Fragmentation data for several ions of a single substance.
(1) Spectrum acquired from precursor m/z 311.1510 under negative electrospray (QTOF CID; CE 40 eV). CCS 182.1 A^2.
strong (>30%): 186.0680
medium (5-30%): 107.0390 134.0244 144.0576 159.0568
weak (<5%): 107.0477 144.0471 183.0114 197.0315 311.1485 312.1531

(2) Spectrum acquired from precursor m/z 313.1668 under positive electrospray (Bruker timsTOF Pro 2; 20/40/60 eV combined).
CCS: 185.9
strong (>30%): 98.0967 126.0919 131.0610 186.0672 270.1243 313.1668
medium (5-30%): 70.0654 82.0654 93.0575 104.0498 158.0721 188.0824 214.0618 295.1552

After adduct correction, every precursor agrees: 312.1583 from 311.1510 as [M-H]-; 312.1595 from 313.1668 as [M+H]+.
1. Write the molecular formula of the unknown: C17H20N4O2
2. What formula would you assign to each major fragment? from the [M+H]+ precursor, 270.1243 C15H16N3O2+; 186.0672 C10H8N3O+; 158.0721 C9H8N3+; 126.0919 C7H12NO+; 98.0967 C6H12N+
3. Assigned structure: CC1NCCCC1C(=O)Nc1ccc(Oc2cnccn2)cc1
